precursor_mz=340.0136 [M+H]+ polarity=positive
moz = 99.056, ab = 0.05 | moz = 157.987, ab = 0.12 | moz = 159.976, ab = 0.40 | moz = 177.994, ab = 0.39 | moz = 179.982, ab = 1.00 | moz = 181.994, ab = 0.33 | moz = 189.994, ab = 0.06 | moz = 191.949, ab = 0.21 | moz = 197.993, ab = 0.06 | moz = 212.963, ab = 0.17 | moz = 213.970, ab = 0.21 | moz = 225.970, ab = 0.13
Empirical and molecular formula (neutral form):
C11H9ClF3N3O2S
Deduce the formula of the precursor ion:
C11H10ClF3N3O2S+
Major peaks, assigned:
179.982 C6H2ClF3N+; 177.994 C6H3F3NS+; 159.976 C6HClF2N+
Write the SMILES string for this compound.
COCc1nc(CSc2ncc(C(F)(F)F)cc2Cl)no1
Which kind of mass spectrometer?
Bruker timsTOF Pro 2
Collision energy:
60 eV
Collision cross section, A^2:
164.4
